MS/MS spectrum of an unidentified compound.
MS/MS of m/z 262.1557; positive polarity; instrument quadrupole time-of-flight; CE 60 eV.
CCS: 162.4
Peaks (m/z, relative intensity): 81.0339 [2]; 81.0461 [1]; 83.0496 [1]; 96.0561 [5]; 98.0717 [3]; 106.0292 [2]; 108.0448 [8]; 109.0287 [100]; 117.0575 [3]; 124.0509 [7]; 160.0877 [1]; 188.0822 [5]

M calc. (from [M+H]+): 262.1557 - 1.0073 = 261.1484 Da
How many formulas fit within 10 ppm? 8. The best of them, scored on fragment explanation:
C7H19N9S 0.0 ppm, 25%
C14H19N3O2 +2.7 ppm, 100%
C12H24NO3P -3.7 ppm, 19%
C9H20ClN7 +5.9 ppm, 97%
C7H16FN9O +8.6 ppm, 99%
Formula C14H19N3O2 matches the most product ion signal (+2.7 ppm, 7 rings plus double bonds).
Interpreting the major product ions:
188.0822 C10H10N3O+, loss of C4H10O
124.0509 C5H6N3O+, loss of C9H14O
109.0287 C6H5O2+, loss of C8H15N3
108.0448 C6H6NO+, loss of C8H14N2O
98.0717 C4H8N3+, loss of C10H12O2
96.0561 C4H6N3+, loss of C10H14O2
Proposed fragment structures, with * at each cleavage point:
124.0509 *C(=O)Nc1cc(C)n(*)n1
109.0287 *C(=O)c1ccoc1C
98.0717 *Nc1cc(C)n(*)n1
96.0561 *Nc1cc(C)n(*)n1
Taken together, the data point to N-[1-(butan-2-yl)-5-methyl-1H-pyrazol-3-yl]-2-methylfuran-3-carboxamide (C14H19N3O2; CCC(C)n1nc(NC(=O)c2ccoc2C)cc1C).
